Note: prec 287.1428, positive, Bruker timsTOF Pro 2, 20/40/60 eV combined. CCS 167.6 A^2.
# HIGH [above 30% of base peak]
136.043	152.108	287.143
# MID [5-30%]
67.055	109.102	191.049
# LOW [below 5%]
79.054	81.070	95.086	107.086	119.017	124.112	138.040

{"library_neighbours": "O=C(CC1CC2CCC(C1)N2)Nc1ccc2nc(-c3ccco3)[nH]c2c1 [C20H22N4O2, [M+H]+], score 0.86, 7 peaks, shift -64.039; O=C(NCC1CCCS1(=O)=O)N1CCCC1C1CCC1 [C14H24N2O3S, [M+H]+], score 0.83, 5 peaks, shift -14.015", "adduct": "[M+H]+", "candidate_formulas": "C13H22N2O3S (+1.4 ppm), C10H21ClF2N4O (-5.8 ppm), C15H20F2O3 (-8.8 ppm), C13H19FN2O4 (+9.2 ppm); 29 CHNOPSFCl formulas within 10 ppm", "formula": "C13H22N2O3S", "precursor_ion": "C13H23N2O3S+", "smiles": "O=C(NCCC1=CCCCC1)NC1CCS(=O)(=O)C1"}
